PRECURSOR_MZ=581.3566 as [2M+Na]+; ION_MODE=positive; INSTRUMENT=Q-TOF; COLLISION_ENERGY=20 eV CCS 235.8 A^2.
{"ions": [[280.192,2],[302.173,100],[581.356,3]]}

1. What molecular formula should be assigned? C16H25NO3
